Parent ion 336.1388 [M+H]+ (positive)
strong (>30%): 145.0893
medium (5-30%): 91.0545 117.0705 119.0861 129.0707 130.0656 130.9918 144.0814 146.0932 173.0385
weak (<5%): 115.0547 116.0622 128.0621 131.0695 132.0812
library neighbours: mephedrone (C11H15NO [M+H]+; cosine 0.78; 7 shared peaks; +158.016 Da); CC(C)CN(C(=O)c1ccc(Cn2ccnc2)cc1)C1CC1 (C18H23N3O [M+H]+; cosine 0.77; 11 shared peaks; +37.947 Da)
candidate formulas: C16H18F5NO (+2.0 ppm), C10H20F3N3O6 (+3.3 ppm), C16H21N3O3S (+3.5 ppm), C12H21N3O8 (-4.0 ppm), C17H14FN7 (+6.1 ppm); 57 CHNOPSFCl formulas within 10 ppm
formula: C16H21N3O3S
precursor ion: C16H22N3O3S+
diagnostic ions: 91.0545 = benzyl/tropylium
groups: alcohol, sulfonamide, benzene ring, imidazole
smiles: CC(C)n1cnc(S(=O)(=O)N2CCc3ccccc3C2CO)c1
instrument: Bruker timsTOF Pro 2
collision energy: 40 eV
ccs: 178.9
